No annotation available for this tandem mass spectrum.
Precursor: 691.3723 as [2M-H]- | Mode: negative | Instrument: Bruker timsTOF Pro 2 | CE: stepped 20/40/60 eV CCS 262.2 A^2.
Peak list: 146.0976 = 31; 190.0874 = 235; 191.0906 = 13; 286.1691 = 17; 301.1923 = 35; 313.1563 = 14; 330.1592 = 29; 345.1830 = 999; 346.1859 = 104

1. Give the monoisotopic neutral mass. 346.1893
2. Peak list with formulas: 345.1830 C19H25N2O4-, 301.1923 C18H25N2O2-, 190.0874 C11H12NO2-
3. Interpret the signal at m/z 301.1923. C18H25N2O2-
4. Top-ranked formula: C19H26N2O4
5. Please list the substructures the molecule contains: carboxylic acid; amide; benzene ring; piperidine
6. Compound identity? 2-{1-[2-(1-methoxypiperidin-4-yl)acetyl]-1,2,3,4-tetrahydroquinolin-4-yl}acetic acid
7. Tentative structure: C1CC(CC(=O)O)c2ccccc2N1C(=O)CC1CCN(OC)CC1
